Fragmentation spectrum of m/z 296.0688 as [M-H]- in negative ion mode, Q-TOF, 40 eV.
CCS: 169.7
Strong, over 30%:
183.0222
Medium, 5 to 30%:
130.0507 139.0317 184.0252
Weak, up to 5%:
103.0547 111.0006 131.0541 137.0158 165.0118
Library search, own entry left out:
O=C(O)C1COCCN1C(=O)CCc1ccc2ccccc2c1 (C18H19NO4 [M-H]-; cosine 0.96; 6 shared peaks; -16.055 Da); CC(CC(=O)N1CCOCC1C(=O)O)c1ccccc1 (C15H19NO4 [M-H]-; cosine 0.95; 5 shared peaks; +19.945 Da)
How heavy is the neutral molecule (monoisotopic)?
297.0768
Chemical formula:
C14H16ClNO4
Compute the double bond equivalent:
7
Any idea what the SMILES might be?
O=C(O)C1COCCN1C(=O)CCc1ccc(Cl)cc1
